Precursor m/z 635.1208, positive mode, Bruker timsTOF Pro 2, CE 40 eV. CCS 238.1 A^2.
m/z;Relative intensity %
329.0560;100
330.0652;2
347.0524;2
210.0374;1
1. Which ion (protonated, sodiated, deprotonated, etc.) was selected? [2M+Na]+
2. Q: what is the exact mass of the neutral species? 306.0650
3. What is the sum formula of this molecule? C12H13F3N2O2S
